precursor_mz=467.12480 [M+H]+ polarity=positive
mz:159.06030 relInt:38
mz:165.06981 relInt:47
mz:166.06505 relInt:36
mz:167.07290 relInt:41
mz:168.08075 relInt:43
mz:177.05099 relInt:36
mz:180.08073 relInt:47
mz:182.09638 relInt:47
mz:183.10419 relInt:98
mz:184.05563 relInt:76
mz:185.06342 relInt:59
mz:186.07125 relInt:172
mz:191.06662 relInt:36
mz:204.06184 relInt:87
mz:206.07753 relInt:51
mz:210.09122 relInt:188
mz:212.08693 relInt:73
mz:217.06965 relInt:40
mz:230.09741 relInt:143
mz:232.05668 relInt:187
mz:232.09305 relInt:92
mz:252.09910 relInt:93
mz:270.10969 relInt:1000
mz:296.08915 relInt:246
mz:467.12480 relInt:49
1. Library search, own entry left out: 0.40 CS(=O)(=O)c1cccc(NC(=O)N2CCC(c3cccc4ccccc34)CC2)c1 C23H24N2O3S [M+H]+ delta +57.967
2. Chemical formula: C22H21F3N2O4S
3. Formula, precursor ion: C22H22F3N2O4S+
4. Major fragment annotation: 296.08915 C15H13F3NO2+; 270.10969 C14H15F3NO+; 232.05668 C13H8F2NO+; 230.09741 C14H13FNO+; 210.09122 C14H12NO+
5. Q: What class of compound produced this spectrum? Benzenoids > Benzene and substituted derivatives > Anilides
6. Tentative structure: Cc1c(C(=O)Nc2ccc(S(C)(=O)=O)cc2)cn(CCO)c1-c1ccccc1C(F)(F)F
7. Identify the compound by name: Esaxerenone
8. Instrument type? Orbitrap ID-X, MSn scans merged into one pseudo-MS2
9. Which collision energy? stepped or merged NCE 20/30/40/60
